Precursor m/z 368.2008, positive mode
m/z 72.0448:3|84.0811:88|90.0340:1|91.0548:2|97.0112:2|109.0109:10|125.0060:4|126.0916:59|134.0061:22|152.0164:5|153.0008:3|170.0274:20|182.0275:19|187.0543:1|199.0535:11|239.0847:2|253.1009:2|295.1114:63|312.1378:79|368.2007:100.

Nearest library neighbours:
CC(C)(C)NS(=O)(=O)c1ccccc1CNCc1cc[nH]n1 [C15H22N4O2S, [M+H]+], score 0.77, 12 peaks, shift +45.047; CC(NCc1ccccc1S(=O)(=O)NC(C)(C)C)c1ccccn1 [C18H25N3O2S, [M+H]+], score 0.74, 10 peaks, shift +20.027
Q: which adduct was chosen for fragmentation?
[M+H]+
Possible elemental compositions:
C18H29N3O3S (+1.5 ppm), C15H30FN3O4S (-1.6 ppm), C14H31ClN5O2P (+8.5 ppm); 44 CHNOPSFCl formulas within 10 ppm
Assigned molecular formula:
C18H29N3O3S
Suggested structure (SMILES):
CC(=O)N1CCC(NCc2ccccc2S(=O)(=O)NC(C)(C)C)CC1
Name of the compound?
2-{[(1-acetylpiperidin-4-yl)amino]methyl}-N-tert-butylbenzene-1-sulfonamide
MS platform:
Bruker timsTOF Pro 2
CE:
stepped 20/40/60 eV
Collision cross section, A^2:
189.4
